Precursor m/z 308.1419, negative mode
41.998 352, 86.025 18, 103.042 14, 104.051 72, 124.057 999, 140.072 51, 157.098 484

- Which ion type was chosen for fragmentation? [M-H]-
- What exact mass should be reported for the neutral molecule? 309.1489
- Candidate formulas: C16H24NO3P (-0.7 ppm), C15H20FN3O3 (+1.0 ppm), C12H25Cl2N5 (+1.5 ppm), C11H19N9S (+2.5 ppm), C14H25ClFNO3 (-4.9 ppm); 14 CHNOPSFCl formulas within 5 ppm
- Suggest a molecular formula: C15H20FN3O3
- Parent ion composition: C15H19FN3O3-
- Motif-indicating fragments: 41.998 = cyanate
- How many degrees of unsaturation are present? 7
- Can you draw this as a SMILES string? Cc1cc(F)cc(NC(=O)NC2CCN(CC(=O)O)CC2)c1
- Instrument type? Orbitrap ID-X
- Energy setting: 60% (normalized)
